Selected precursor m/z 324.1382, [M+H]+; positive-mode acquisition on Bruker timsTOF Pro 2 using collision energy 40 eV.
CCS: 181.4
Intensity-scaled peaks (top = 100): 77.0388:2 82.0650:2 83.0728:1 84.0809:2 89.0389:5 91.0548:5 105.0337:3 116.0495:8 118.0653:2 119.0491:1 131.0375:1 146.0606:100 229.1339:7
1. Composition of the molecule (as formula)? C15H21N3O3S
2. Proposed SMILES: CNS(=O)(=O)C1CCCN(Cc2ccc(C#N)c(OC)c2)C1
